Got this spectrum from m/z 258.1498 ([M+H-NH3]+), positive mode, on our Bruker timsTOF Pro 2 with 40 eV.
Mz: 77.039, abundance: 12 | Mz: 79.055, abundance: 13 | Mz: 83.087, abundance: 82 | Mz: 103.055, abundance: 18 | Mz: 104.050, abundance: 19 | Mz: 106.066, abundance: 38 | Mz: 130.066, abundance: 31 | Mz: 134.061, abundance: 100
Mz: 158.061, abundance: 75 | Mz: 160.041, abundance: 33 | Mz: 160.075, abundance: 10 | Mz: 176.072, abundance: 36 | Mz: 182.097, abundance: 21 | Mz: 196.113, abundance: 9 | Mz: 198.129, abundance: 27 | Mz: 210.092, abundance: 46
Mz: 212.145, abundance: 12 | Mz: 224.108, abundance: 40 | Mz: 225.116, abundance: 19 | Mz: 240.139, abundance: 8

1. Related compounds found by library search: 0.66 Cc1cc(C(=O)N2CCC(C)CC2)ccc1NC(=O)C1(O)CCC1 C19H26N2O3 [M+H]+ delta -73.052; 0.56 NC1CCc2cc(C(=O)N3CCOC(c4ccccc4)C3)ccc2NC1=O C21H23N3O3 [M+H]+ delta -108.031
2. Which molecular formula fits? C16H22N2O2
3. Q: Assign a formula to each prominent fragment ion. 224.108 C15H14NO+; 210.092 C14H12NO+; 158.061 C10H8NO+; 134.061 C8H8NO+; 83.087 C6H11+
4. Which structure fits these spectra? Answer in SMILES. Cc1cccc(NC(=O)CC(C)(C)C2CC2)c1C(N)=O
